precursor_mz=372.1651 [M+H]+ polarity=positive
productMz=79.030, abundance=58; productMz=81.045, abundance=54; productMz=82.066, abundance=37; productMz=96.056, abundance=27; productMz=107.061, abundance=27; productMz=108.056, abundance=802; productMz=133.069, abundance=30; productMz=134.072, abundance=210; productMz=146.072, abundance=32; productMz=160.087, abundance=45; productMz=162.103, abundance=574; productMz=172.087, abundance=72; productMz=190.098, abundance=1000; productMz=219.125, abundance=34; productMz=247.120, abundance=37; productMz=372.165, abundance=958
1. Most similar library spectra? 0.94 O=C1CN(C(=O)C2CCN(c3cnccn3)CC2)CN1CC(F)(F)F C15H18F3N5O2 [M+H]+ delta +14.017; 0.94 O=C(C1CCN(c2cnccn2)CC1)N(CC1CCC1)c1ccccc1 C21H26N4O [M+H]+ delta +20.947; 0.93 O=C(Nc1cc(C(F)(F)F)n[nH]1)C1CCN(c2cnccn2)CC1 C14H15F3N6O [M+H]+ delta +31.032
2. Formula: C16H20F3N5O2
3. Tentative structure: O=C1CN(C(=O)C2CCN(c3cnccn3)CC2)CN1CCC(F)(F)F
4. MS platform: Bruker timsTOF Pro 2
5. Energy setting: 20/40/60 eV combined
6. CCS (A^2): 187.8
